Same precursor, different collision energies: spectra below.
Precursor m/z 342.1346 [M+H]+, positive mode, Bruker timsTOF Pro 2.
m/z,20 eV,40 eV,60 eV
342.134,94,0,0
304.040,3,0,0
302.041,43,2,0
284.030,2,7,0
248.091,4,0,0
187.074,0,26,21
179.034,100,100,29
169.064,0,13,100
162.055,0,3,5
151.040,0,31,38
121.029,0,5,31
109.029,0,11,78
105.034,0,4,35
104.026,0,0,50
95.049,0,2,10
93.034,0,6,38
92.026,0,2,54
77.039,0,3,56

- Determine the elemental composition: C19H19NO5
- 2D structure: O=C(O)COc1cccc(C(=O)N2CCC(Oc3ccccc3)C2)c1
